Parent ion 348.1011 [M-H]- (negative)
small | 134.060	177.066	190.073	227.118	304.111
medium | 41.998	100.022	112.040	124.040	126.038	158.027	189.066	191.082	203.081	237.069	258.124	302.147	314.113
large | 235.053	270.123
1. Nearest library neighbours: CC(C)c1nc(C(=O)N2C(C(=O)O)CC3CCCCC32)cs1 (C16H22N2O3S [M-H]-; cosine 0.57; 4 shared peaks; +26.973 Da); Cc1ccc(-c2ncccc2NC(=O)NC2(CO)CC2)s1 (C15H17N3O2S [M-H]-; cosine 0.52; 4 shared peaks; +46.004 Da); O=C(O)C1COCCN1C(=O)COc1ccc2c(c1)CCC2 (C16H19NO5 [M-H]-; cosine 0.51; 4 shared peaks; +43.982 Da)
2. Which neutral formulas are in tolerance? C10H22Cl2FN5O3 (0.0 ppm), C18H20ClNO4 (+0.8 ppm), C8H18ClF2N7O4 (+2.0 ppm), C16H19N3O4S (-3.6 ppm); 41 CHNOPSFCl formulas within 5 ppm
3. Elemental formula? C16H19N3O4S
4. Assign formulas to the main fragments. 270.123 C15H16N3O2-, 258.124 C14H16N3O2-, 235.053 C11H11N2O2S-, 158.027 C6H8NO2S-, 112.040 C5H6NO2-
5. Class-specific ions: 41.998 = cyanate
6. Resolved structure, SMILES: CC1=C(C(=O)O)N2C(=O)C(NC(=O)C(N)C3=CCC=CC3)C2SC1
7. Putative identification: cephradine
8. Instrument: Orbitrap ID-X
9. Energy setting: NCE 20%
